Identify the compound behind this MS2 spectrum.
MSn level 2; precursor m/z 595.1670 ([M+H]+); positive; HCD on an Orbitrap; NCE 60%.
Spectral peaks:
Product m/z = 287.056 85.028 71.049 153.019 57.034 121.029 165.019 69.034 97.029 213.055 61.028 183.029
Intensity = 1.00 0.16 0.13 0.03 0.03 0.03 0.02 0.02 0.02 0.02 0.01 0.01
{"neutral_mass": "594.1585", "precursor_ion": "C27H31O15+", "fragments": "287.056 C15H11O6+, 85.028 C4H5O2+, 71.049 C4H7O+", "diagnostic_ions": "153.019 = flavonoid A-ring RDA ion (1,3A+)", "formula": "C27H30O15", "rdbe": "13", "class": "Flavonoids / Flavonoid glycosides", "np_class": "Shikimates and Phenylpropanoids; Flavonoids", "groups": "phenol; alcohol; glycoside; benzene ring", "smiles": "CC1OC(OC2C(O)C(CO)OC(Oc3c(-c4ccc(O)cc4)oc4cc(O)cc(O)c4c3=O)C2O)C(O)C(O)C1O", "name": "3''-O-L-Rhamnopyranosylastragalin"}
